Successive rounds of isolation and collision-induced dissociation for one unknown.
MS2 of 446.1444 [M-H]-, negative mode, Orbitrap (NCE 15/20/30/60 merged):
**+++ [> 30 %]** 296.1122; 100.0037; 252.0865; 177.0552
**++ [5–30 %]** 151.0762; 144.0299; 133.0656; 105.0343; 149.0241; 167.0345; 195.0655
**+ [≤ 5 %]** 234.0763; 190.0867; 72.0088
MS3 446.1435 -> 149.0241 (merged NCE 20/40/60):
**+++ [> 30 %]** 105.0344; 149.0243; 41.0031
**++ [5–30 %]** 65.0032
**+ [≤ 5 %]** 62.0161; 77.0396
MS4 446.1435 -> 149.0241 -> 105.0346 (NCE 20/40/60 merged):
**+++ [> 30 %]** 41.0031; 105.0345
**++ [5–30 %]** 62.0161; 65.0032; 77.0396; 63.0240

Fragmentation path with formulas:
C22H24NO9- -(C14H19NO6)-> C8H5O3- -(CO2)-> C7H5O-
{"formula": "C22H25NO9", "smiles": "N(C(=O)c1c(C)cc(OC(=O)c2c(C)c(C)c(O)c(C)c2O)cc1O)C(C(=O)O)C(C)O"}
